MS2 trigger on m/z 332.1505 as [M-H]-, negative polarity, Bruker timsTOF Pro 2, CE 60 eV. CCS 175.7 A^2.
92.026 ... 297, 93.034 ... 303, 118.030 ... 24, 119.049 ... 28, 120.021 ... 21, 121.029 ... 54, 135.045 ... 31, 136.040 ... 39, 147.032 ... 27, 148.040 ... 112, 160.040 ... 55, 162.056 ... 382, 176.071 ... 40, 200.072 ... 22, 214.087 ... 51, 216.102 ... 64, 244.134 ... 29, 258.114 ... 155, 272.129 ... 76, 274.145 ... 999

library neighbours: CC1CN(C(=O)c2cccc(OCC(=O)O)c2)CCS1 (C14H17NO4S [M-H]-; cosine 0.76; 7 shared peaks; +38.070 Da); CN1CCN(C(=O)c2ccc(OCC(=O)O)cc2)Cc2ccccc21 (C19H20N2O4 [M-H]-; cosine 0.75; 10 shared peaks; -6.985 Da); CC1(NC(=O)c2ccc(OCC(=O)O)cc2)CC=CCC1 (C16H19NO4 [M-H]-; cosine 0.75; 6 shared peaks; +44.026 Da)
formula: C18H23NO5
fragments: 274.145 C16H20NO3-, 258.114 C15H16NO3-, 162.056 C9H8NO2-, 93.034 C6H5O-, 92.026 C6H4O-
groups: carboxylic acid; amide; benzene ring; pyrrolidine
smiles: CC1N(C(=O)c2cccc(OCC(=O)O)c2)CCC12CCOCC2
name: 2-(3-{1-methyl-8-oxa-2-azaspiro[4.5]decane-2-carbonyl}phenoxy)acetic acid
